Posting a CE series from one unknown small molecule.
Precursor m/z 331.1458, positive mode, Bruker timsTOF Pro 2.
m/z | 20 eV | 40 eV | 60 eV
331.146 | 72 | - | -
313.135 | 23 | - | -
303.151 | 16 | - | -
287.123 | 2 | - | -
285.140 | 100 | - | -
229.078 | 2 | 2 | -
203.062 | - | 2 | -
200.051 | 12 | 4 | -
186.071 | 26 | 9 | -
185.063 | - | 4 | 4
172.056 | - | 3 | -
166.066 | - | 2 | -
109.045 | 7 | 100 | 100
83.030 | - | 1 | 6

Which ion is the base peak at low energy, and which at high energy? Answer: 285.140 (C17H18FN2O+) and 109.045 (C7H6F+), respectively.
Question: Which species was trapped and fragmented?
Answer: [M+H]+
Question: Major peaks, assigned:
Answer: 313.135 C18H18FN2O2+; 303.151 C17H20FN2O2+; 285.140 C17H18FN2O+; 109.045 C7H6F+
Question: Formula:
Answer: C18H19FN2O3
Question: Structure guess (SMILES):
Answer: CC(C)CN(Cc1ccccc1F)C(=O)c1cc(C(=O)O)ccn1
